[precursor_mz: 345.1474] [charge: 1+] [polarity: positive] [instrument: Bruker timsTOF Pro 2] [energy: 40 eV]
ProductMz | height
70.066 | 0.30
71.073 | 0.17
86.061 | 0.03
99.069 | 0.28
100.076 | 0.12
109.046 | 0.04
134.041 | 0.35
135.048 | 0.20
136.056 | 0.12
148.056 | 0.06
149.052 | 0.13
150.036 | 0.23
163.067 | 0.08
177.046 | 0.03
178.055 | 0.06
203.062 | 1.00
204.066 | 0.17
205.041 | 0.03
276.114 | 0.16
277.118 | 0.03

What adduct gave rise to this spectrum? [M+H]+. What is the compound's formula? C16H17FN6O2. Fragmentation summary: 203.062 C11H8FN2O+; 71.073 C4H9N+; 70.066 C4H8N+. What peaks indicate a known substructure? 109.046 = fluorobenzyl. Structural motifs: secondary amine, benzene ring, morpholine, aryl fluoride. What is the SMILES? C1(c2nc(-c3ccc(Cn4cncn4)c(F)c3)no2)CNCC(C)O1. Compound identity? (2R,6R)-2-(3-{3-fluoro-4-[(1H-1,2,4-triazol-1-yl)methyl]phenyl}-1,2,4-oxadiazol-5-yl)-6-methylmorpholine.
